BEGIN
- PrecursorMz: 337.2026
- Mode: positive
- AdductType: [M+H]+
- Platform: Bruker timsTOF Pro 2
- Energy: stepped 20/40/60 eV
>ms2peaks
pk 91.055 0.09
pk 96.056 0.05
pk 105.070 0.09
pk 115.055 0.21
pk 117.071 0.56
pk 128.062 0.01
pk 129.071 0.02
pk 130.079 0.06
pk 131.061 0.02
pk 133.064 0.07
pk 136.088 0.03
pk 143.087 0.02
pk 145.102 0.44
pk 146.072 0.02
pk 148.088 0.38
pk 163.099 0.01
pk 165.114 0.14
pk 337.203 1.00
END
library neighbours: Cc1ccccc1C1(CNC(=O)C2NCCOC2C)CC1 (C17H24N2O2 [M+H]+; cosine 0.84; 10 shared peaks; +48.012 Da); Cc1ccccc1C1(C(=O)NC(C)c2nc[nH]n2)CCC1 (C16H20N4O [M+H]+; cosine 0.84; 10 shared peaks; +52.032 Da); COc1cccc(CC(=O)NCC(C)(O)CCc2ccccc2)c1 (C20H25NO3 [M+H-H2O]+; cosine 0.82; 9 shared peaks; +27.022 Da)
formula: C20H24N4O
smiles: Cc1ccccc1C1(C(=O)N2CCCC2c2ccc(N)nn2)CCC1
